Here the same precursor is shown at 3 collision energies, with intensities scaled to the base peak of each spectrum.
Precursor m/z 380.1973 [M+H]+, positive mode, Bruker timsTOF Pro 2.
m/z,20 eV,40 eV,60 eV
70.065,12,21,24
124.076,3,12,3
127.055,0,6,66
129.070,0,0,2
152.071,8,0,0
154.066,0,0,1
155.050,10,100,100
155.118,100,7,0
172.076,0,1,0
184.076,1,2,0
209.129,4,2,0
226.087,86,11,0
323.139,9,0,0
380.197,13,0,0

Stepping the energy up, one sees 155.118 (C8H15N2O+) lose its lead to 155.050 (C11H7O+).
Question: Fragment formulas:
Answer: 226.087 C14H12NO2+; 155.118 C8H15N2O+; 155.050 C11H7O+; 127.055 C10H7+; 124.076 C7H10NO+; 70.065 C4H8N+
Question: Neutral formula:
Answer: C22H25N3O3
Question: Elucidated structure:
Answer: O=C(NCCC(=O)N1CCCC1C(=O)NC1CC1)c1ccc2ccccc2c1
